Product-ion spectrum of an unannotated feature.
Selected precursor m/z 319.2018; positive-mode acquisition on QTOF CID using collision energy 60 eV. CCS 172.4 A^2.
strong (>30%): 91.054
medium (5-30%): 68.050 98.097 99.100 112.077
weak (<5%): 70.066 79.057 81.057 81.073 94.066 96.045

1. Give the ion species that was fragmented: [M+H]+
2. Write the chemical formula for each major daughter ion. 112.077 C6H10NO+; 98.097 C6H12N+; 96.045 C5H6NO+; 91.054 C7H7+; 68.050 C4H6N+
3. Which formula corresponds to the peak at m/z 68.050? C4H6N+
4. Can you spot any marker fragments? 91.054 = benzyl/tropylium; 70.066 = pyrrolinium (proline/pyrrolidine immonium)
5. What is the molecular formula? C18H26N2O3
6. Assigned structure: CC(CCc1ccccc1)NC(=O)C(=O)N1CCC(C(C)O)C1
